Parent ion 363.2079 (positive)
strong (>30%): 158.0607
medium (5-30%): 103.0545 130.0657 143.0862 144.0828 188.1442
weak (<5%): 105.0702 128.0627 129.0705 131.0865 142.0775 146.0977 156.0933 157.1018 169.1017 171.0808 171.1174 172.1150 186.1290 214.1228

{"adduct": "[M+H]+", "neutral_mass": "362.1994", "formula": "C23H26N2O2", "fragments": "188.1442 C13H18N+; 171.1174 C13H15+; 169.1017 C13H13+; 158.0607 C10H8NO+; 143.0862 C11H11+; 130.0657 C9H8N+; 105.0702 C8H9+; 103.0545 C8H7+", "smiles": "Cc1cccc(CC2(O)CCN(C(=O)c3cc4ccc(C)cc4[nH]3)CC2)c1", "instrument": "Bruker timsTOF Pro 2", "collision_energy": "40 eV", "ccs": "198.0"}
